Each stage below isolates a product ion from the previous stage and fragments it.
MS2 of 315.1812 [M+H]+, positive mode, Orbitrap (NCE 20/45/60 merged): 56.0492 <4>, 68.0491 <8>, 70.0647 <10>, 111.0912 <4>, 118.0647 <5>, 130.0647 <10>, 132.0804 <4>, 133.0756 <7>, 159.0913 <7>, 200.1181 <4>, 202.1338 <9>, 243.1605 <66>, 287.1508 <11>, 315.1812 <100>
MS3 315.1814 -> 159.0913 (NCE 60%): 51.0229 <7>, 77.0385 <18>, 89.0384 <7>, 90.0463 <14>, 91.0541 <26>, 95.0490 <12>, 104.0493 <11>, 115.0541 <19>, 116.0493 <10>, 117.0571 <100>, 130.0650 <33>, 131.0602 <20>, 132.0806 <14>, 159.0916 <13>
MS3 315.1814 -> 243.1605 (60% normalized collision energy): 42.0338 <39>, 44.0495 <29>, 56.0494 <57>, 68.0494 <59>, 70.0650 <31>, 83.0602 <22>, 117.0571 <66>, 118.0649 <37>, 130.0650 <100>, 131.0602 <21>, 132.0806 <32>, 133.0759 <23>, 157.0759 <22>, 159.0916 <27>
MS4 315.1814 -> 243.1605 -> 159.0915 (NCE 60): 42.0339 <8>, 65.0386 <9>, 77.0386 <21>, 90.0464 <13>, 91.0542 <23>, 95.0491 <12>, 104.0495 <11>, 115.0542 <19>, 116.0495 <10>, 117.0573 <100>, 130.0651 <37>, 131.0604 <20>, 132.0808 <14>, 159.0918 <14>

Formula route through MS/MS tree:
C17H23N4O2+ -(C7H12N2O2)-> C10H11N2+
C17H23N4O2+ -(C3H4O2)-> C14H19N4+ -(C4H8N2)-> C10H11N2+
1. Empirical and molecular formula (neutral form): C17H22N4O2
2. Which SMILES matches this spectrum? O(CC)C(=O)N1CCN(c2cc(C)nn2-c2ccccc2)CC1
